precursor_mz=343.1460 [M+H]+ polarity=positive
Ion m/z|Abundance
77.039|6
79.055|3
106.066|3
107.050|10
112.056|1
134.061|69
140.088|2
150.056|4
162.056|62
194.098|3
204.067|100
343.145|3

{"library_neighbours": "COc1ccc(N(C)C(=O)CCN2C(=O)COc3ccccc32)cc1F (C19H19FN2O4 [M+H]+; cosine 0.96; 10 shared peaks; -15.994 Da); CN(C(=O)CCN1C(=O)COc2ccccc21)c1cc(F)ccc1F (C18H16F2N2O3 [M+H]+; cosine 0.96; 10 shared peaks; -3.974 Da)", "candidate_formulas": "C14H22F4N2OS (-0.5 ppm), C19H19FN2O3 (+2.2 ppm), C12H27N2O5PS (+2.6 ppm), C11H20F6N2O3 (+2.7 ppm), C9H20F2N8O2S (-3.1 ppm); 66 CHNOPSFCl formulas within 10 ppm", "formula": "C19H19FN2O3", "smiles": "CCN(C(=O)CCN1C(=O)COc2ccccc21)c1cccc(F)c1", "instrument": "Bruker timsTOF Pro 2", "collision_energy": "stepped 20/40/60 eV"}
